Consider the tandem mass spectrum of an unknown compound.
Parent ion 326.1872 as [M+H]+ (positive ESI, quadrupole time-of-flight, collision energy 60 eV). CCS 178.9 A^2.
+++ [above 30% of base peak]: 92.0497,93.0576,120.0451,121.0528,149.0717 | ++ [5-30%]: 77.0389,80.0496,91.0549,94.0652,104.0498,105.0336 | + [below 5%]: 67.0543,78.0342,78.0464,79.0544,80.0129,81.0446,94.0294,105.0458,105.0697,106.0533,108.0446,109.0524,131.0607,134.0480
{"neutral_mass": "325.1790", "precursor_ion": "C19H24N3O2+", "fragments": "149.0717 C8H9N2O+; 121.0528 C7H7NO+; 93.0576 C6H7N+", "diagnostic_ions": "77.0389 = phenyl", "formula": "C19H23N3O2", "rdbe": "10", "groups": "amide; benzene ring", "smiles": "CC(C)(CNC(=O)Cn1nc(C2CC2)ccc1=O)c1ccccc1"}
